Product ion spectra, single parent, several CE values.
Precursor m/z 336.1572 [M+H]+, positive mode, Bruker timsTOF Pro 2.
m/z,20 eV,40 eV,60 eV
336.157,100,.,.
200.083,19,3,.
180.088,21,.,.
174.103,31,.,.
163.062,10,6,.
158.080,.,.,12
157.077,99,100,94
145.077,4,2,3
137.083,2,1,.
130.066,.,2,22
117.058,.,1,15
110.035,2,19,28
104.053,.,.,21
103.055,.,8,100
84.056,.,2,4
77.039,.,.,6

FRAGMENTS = 200.083 C11H10N3O+, 180.088 C7H10N5O+, 174.103 C10H12N3+, 163.062 C7H7N4O+, 157.077 C10H9N2+, 110.035 C4H4N3O+
FORMULA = C17H17N7O
SMILES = c1nc(CNC(=O)Nc2ccn(CCC#N)n2)[nH]c1-c1ccccc1
NAME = 1-[1-(2-cyanoethyl)-1H-pyrazol-3-yl]-3-[(5-phenyl-1H-imidazol-2-yl)methyl]urea
